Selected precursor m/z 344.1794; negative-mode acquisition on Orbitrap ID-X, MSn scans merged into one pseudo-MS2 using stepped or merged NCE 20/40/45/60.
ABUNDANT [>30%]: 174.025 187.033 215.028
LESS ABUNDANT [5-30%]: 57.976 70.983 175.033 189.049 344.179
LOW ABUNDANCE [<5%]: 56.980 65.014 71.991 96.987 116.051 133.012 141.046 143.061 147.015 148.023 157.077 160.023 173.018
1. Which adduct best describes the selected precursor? [M-H]-
2. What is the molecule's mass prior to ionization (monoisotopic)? 345.1875
3. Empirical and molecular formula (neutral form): C19H27N3OS
4. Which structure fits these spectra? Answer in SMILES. CC(C)(C)CC(C)(C)NC(=O)CSc1ncc(-c2ccccc2)[nH]1
